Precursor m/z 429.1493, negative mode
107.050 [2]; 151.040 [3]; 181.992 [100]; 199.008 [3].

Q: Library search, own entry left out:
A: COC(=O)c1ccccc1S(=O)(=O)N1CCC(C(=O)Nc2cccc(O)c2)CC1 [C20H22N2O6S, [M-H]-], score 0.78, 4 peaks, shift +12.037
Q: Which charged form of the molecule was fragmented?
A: [M-H]-
Q: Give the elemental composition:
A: C22H26N2O5S
Q: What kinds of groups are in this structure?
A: ester; amide; methoxy; sulfonamide; benzene ring; piperidine
Q: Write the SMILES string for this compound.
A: C(=O)(Nc1cc(C)ccc1C)C1CCN(S(=O)(=O)c2ccccc2C(=O)OC)CC1
Q: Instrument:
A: Bruker timsTOF Pro 2
Q: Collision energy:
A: 40 eV
Q: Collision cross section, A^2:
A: 200.7
